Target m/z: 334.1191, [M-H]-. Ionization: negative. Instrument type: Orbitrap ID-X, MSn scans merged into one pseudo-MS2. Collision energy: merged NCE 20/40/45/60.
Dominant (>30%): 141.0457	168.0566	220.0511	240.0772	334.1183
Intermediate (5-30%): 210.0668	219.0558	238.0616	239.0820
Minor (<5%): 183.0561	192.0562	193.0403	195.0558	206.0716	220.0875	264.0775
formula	C19H17N3O3
precursor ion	C19H16N3O3-
smiles	c1cc(CNc2ncnc3ccc(-c4ccc(CO)o4)cc23)oc1C
